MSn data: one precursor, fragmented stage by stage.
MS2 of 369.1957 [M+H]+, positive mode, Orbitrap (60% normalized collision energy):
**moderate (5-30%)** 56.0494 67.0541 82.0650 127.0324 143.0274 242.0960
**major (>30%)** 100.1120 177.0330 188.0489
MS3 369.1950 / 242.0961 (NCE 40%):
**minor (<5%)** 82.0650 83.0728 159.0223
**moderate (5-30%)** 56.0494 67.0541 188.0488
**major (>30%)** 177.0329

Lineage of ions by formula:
C17H29N4O3S+, minus C7H13NO gives C10H16N3O2S+
Formula	C17H28N4O3S
Smiles	CCn1cnc(S(=O)(=O)N2CCC(C(=O)N3CCC(C)CC3)CC2)c1
